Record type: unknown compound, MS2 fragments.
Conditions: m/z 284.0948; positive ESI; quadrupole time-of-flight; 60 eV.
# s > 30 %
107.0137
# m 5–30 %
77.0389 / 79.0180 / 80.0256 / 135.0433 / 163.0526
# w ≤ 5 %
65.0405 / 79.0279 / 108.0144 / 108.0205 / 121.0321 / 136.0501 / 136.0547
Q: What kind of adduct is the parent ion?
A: [M+H]+
Q: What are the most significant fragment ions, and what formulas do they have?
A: 135.0433 C8H7O2+; 107.0137 C6H3O2+; 80.0256 C5H4O+; 79.0180 C5H3O+; 77.0389 C6H5+
Q: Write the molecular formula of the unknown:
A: C13H17NO4S
Q: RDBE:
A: 6
Q: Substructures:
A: sulfonamide, benzene ring
Q: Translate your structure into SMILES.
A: c1cc2c(cc1S(=O)(=O)NC1CCCC1)OCCO2
